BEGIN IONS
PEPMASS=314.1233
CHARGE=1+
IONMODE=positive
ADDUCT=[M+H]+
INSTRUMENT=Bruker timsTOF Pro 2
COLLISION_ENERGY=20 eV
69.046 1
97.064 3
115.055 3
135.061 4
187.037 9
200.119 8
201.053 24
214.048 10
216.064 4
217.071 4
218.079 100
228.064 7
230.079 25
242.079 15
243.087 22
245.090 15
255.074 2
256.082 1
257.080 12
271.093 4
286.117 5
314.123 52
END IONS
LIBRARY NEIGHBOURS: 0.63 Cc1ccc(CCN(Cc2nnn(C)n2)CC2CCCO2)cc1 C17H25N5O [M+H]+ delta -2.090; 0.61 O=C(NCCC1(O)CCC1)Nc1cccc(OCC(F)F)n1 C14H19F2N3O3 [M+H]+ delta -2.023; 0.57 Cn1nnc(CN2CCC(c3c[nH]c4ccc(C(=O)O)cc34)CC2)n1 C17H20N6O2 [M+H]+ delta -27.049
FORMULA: C13H14F3N5O
SMILES: Cn1nnc(CNC2(c3cccc(OC(F)(F)F)c3)CC2)n1
